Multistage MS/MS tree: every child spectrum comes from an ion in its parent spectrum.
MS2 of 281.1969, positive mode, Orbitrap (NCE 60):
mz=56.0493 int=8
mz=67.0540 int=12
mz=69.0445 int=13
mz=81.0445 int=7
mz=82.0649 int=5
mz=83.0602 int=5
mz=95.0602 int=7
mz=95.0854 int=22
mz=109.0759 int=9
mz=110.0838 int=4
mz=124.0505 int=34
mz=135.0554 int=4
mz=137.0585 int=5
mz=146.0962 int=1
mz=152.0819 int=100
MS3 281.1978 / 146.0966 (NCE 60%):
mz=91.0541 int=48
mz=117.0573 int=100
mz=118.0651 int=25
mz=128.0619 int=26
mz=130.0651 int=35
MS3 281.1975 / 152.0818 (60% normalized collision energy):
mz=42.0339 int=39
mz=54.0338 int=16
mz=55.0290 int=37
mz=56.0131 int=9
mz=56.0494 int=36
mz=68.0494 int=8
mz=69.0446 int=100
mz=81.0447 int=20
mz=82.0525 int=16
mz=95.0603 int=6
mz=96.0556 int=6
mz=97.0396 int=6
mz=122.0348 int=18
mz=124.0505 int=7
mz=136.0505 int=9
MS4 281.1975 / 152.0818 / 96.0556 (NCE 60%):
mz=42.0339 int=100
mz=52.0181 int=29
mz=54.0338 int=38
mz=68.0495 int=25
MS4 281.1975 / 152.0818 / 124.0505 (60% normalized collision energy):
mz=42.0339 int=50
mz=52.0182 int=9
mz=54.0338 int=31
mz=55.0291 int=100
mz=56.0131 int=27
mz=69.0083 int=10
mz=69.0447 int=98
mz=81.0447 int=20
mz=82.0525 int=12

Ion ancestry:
C14H25N4O2+, minus C7H15NO gives C7H10N3O+, minus C3H4O gives C4H6N3+
C14H25N4O2+, minus C7H15NO gives C7H10N3O+, minus C2H4 gives C5H6N3O+
adduct	[M+H]+
formula	C14H24N4O2
smiles	CCc1nn(C)cc1NC(=O)NCC1(O)CCCCC1
